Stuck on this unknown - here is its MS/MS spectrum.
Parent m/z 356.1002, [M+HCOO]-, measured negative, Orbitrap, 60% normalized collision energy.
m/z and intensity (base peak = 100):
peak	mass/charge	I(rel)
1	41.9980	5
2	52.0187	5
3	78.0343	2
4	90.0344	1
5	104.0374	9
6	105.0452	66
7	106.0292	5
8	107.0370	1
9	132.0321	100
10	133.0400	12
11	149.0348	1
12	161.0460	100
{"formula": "C15H13N5O3", "smiles": "COc1ccc(NC(=O)Nc2ccc3[nH]nnc(=O)c3c2)cc1"}
